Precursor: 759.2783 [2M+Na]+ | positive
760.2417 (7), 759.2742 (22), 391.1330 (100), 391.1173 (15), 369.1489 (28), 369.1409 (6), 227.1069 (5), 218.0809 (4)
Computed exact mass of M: 368.1449. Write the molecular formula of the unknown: C20H18F2N4O. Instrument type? Bruker timsTOF Pro 2. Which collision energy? 20 eV. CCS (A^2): 276.5.
